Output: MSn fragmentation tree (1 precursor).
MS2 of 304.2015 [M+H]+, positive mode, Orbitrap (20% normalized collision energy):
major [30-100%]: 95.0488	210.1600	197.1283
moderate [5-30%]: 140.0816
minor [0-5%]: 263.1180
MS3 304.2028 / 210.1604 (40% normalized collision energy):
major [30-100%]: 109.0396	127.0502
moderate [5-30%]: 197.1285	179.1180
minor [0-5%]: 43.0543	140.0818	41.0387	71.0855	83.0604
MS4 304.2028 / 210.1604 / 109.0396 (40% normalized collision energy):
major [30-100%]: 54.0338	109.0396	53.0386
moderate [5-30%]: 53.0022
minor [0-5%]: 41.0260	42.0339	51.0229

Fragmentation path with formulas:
C17H26N3O2+, minus C6H6O gives C11H20N3O+, minus C6H15N gives C5H5N2O+
Q: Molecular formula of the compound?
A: C17H25N3O2
Q: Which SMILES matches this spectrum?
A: CCC(CC)n1nc(C(=O)N(C)Cc2ccc(C)o2)cc1C
